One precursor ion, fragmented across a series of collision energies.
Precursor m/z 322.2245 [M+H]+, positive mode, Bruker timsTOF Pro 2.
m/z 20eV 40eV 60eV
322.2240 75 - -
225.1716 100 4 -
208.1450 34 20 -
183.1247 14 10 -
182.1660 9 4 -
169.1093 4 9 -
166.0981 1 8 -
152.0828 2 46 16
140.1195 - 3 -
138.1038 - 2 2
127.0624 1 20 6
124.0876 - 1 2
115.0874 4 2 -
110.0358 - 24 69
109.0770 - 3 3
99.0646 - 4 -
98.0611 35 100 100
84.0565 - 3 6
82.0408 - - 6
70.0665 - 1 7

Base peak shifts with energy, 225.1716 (C11H21N4O+) first, then 98.0611 (C5H8NO+) at the top of the ramp.
Give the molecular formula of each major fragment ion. 225.1716 C11H21N4O+; 208.1450 C11H18N3O+; 183.1247 C8H15N4O+; 152.0828 C7H10N3O+; 110.0358 C4H4N3O+; 98.0611 C5H8NO+. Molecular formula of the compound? C16H27N5O2. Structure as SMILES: CC(C)Cn1ncc(NC(=O)NC2CC(=O)N(C)C2)c1C(C)C.
